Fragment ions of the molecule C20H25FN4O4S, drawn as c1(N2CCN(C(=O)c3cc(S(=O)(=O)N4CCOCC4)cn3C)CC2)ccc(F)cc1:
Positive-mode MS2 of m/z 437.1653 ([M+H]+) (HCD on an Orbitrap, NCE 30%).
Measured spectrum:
{172.0063, 8} = C6H6NO3S+
{207.0929, 6} = C11H12FN2O+
{257.0591, 100} = C10H13N2O4S+
{286.1354, 10} = C16H17FN3O+
{437.1652, 3} = C20H26FN4O4S+
